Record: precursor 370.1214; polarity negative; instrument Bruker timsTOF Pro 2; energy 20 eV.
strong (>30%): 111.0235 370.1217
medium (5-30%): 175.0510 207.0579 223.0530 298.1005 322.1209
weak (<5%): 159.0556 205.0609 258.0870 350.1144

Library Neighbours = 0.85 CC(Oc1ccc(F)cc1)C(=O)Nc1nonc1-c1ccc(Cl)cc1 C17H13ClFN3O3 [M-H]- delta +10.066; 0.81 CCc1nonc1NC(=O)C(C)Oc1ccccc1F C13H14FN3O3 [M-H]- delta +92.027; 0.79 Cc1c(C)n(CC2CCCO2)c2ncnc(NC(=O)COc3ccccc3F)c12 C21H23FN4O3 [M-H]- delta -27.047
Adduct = [M-H]-
Formula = C19H18FN3O4
Groups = amide; benzene ring; aryl fluoride
Smiles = CCOc1ccc(-c2nonc2NC(=O)C(C)Oc2ccccc2F)cc1
